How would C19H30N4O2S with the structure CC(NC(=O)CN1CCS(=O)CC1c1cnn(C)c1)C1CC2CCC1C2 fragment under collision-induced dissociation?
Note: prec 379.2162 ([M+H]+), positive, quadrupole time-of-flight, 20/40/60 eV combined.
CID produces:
mass | 79.055 | 81.070 | 87.056 | 101.071 | 109.077 | 123.117 | 195.150 | 209.165 | 223.181 | 271.148 | 297.164 | 379.217
INTENSITY | 6 | 50 | 18 | 9 | 32 | 32 | 6 | 100 | 15 | 74 | 9 | 46
